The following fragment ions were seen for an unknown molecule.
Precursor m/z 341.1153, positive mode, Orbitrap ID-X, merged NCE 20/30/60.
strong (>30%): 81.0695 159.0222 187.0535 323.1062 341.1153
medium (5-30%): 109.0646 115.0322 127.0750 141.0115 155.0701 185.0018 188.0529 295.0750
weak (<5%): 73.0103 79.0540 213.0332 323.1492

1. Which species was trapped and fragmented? [M+H]+
2. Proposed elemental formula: C15H20N2O5S
3. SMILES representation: CCOC(=O)c1sc(NC(=O)C2CCCCC2C(=O)O)nc1C
4. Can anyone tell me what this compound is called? 2-({[5-(ethoxycarbonyl)-4-methyl-1,3-thiazol-2-yl]amino}carbonyl)cyclohexanecarboxylic acid
